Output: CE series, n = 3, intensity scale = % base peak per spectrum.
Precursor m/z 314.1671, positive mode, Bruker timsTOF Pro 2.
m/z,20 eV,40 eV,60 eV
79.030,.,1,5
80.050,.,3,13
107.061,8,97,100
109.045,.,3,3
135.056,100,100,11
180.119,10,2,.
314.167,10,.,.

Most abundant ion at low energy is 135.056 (C7H7N2O+); at high energy it is 107.061 (C6H7N2+).
adduct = [M+H]+
fragments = 180.119 C11H15FN+, 135.056 C7H7N2O+, 107.061 C6H7N2+, 80.050 C5H6N+
formula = C18H20FN3O
smiles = O=C(CCc1ccncn1)N1CCCCC1c1ccc(F)cc1
